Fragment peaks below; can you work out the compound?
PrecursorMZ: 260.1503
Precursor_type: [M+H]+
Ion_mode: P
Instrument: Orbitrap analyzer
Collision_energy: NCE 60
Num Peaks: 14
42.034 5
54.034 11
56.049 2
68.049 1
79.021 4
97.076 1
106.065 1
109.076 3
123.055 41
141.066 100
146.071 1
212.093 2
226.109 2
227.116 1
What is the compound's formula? C13H17N5O
Putative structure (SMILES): Cc1cc(C(=O)Nc2cccnc2N(C)C)nn1C
